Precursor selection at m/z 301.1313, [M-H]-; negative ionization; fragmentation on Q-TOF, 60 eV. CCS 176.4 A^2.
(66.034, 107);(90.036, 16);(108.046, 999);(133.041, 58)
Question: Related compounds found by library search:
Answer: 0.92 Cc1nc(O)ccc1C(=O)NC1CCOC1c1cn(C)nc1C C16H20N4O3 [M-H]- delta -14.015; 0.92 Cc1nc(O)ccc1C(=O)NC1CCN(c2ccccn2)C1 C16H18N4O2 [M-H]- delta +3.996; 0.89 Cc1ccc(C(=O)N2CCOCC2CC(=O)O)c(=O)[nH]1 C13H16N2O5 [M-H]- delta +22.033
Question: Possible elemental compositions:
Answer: C15H18N4O3 (+2.3 ppm), C13H20F2N4S (+3.0 ppm), C14H23ClN2O3 (-3.8 ppm), C14H22O7 (+6.7 ppm); 32 CHNOPSFCl formulas within 10 ppm
Question: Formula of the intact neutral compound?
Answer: C15H18N4O3
Question: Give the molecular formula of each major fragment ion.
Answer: 133.041 C7H5N2O-; 108.046 C6H6NO-; 66.034 C4H4N-
Question: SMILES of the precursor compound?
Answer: Cc1nc(O)ccc1C(=O)NC1CCOC1c1cnn(C)c1
Question: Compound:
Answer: 6-hydroxy-2-methyl-N-[(2R,3S)-2-(1-methyl-1H-pyrazol-4-yl)oxolan-3-yl]pyridine-3-carboxamide
